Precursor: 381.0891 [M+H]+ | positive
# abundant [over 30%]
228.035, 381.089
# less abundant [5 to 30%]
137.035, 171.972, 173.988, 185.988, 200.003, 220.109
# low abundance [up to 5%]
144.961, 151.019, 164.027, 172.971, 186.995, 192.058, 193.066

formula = C17H18Cl2N4O2
smiles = O=C(NC1CCCN(c2ccc(Cl)cc2Cl)C1)c1cc2n(n1)CCO2
instrument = Bruker timsTOF Pro 2
collision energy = 20/40/60 eV combined
ccs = 187.6
